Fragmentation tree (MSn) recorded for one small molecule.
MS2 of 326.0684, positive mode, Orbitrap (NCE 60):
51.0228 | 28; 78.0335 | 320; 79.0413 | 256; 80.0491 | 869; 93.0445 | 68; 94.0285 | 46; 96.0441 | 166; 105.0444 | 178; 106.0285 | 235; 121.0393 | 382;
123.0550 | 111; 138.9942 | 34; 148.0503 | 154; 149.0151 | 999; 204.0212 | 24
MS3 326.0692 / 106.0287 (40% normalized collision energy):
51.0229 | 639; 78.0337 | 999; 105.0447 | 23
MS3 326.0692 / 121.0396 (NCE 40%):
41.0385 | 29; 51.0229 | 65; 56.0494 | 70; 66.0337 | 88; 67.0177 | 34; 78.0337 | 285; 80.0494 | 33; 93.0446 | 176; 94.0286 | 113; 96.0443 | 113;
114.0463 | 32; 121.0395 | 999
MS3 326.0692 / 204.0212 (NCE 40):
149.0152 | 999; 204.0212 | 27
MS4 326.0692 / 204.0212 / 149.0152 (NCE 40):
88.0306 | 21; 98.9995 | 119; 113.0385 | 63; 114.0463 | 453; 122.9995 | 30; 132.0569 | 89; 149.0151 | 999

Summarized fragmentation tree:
C17H13ClN3O2+, minus C11H9ClN2O gives C6H4NO+
C17H13ClN3O2+, minus C11H8ClNO gives C6H5N2O+
C17H13ClN3O2+, minus C6H6N2O gives C11H7ClNO+, minus C2HNO gives C9H6Cl+
Q: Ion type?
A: [M+H]+
Q: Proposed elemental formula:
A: C17H12ClN3O2
Q: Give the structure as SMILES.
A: c1cc(-c2ccc(C=NNC(=O)c3cccnc3)o2)ccc1Cl
